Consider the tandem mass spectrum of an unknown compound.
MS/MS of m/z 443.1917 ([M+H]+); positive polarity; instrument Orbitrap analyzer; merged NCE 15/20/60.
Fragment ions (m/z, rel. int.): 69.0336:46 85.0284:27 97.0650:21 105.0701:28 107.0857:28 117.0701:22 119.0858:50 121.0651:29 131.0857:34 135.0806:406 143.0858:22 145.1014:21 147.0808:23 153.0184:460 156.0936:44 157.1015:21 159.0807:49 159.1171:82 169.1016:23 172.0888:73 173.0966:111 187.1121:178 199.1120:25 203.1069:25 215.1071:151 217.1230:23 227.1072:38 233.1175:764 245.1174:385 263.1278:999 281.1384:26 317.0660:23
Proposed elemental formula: C21H30O10. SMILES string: CC(C=CC1(O)C(C)=CC(=O)CC1(C)COC1OC(CO)C(O)C(O)C1O)=CC(=O)O.
